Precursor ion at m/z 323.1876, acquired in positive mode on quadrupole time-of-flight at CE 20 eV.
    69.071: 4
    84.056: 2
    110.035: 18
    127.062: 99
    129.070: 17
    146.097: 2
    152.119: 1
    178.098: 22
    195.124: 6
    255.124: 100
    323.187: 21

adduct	[M+H]+
neutral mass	322.1794
formula	C19H22N4O
smiles	CC(C1CC1)n1cc(NC(=O)N2C3CCC2c2ccccc23)cn1
